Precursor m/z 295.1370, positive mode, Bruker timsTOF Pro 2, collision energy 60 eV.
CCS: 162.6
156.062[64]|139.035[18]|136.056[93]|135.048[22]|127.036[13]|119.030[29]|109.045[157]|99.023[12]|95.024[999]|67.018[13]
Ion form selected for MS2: [M+H]+
State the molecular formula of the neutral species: C14H16F2N4O
Structure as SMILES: CN(C)C(CNC(=O)c1cc[nH]n1)c1c(F)cccc1F
